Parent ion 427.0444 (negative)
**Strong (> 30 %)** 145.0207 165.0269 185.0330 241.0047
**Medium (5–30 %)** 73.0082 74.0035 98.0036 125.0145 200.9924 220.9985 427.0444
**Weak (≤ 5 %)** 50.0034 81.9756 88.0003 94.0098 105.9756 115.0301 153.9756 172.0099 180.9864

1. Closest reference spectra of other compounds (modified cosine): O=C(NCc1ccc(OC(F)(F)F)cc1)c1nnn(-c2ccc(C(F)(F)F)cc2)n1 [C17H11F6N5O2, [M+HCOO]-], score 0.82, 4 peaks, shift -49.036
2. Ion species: [M-H]-
3. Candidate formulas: C15H17ClF4N4S2 (-0.6 ppm), C18H10F6N4S (-3.2 ppm), C26H9FN4S (-3.5 ppm); 165 CHNOPSFCl formulas within 5 ppm
4. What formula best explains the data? C18H10F6N4S
5. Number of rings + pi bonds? 13
6. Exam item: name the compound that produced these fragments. Antitumor Compound 1
7. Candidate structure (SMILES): FC(F)(F)c1ccc(Nc2nc(-c3c(C(F)(F)F)nc4ccccn34)cs2)cc1
8. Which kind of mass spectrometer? Orbitrap ID-X, MSn scans merged into one pseudo-MS2
9. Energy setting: NCE 20/40/45/60 merged
